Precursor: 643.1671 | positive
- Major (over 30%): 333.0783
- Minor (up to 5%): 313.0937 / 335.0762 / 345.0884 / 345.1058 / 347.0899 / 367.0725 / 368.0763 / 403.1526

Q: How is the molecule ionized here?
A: [2M+Na]+
Q: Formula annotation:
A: C15H16ClFN2O2
Q: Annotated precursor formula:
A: C30H32Cl2F2N4NaO4+
Q: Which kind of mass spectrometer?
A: Bruker timsTOF Pro 2
Q: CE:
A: 20 eV
Q: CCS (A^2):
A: 230.1
